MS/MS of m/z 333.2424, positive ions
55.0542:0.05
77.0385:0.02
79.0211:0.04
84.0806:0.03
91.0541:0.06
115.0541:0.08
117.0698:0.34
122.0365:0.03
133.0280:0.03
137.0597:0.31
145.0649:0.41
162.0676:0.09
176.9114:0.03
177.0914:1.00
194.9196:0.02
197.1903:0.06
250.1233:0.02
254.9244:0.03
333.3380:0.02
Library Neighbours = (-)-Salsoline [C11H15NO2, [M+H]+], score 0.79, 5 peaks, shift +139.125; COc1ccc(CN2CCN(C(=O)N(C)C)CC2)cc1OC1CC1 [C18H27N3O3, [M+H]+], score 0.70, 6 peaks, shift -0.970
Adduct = [M+H-H2O]+
Neutral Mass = 350.2457
Formula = C21H34O4
Fragments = 197.1903 C13H25O+, 177.0914 C11H13O2+, 162.0676 C10H10O2+, 145.0649 C10H9O+, 137.0597 C8H9O2+, 117.0698 C9H9+, 115.0541 C9H7+, 91.0541 C7H7+
Class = Phenols / Methoxyphenols
Np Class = Polyketides / Aromatic polyketides / Catechols with side chains
Smiles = CCCCCCCCCC(O)CC(=O)CCc1ccc(O)c(OC)c1
Name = 10-Gingerol
Main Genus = Zingiber
Instrument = Orbitrap ID-X
Collision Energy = stepped or merged NCE 15/20/60
